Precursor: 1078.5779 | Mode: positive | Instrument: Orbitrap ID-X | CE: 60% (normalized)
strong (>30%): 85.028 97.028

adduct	[M+NH4]+
formula	C52H84O22
precursor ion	C52H88NO22+
fragments	97.028 C5H5O2+, 85.028 C4H5O2+
class	Lipids and lipid-like molecules > Prenol lipids
smiles	CC1(C=O)CCC23COC4(CCC5C6(C)CCC(OC7OCC(OC8OC(CO)C(O)C(O)C8OC8OCC(O)C(O)C8O)C(O)C7OC7OC(CO)C(O)C(O)C7O)C(C)(C)C6CCC5(C)C4(C)CC2O)C3C1
name	Ardisiacrispin A
reported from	Cyclamen coum, Ardisia crenata and others
